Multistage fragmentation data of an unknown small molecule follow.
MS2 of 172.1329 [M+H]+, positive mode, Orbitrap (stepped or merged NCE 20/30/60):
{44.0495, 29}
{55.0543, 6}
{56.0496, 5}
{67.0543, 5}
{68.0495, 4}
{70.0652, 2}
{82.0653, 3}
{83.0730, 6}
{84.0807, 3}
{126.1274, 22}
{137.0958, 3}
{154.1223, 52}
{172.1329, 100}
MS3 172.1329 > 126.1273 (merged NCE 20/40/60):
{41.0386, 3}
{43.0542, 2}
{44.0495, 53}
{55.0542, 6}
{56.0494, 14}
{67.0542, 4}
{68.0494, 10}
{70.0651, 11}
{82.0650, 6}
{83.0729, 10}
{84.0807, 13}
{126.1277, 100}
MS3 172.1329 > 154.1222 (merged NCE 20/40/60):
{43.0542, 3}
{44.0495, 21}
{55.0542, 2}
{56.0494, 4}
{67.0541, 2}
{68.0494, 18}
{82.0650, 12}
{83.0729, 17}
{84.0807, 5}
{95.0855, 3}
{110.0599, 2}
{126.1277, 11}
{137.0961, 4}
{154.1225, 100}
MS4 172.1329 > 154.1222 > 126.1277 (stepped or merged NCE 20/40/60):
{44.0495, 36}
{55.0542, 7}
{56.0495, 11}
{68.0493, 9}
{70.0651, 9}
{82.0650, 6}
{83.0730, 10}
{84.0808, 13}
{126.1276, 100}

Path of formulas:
C9H18NO2+ -(CH2O2)-> C8H16N+
C9H18NO2+ -(H2O)-> C9H16NO+ -(CO)-> C8H16N+
Q: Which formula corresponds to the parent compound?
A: C9H17NO2
Q: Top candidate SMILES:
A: CC(C)(C(=O)O)C1CCCNC1
